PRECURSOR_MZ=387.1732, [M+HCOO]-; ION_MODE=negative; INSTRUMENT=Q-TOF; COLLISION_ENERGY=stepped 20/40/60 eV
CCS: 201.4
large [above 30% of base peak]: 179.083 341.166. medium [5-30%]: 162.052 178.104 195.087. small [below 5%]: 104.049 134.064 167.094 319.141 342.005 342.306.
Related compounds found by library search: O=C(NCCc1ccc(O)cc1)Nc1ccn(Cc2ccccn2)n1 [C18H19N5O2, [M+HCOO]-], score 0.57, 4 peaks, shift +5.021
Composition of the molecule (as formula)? C20H23FN2O2
Report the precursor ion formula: C21H24FN2O4-
Q: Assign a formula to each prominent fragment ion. 341.166 C20H22FN2O2-, 179.083 C9H11N2O2-, 178.104 C11H13FN-, 104.049 C7H6N-
Losses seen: CH2O2 (formic acid from the adduct) to 341.166
Functional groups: alcohol; urea; benzene ring; pyrrolidine; aryl fluoride
Resolved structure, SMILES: O=C(NCc1cccc(CO)c1)N1CCCC1Cc1ccc(F)cc1
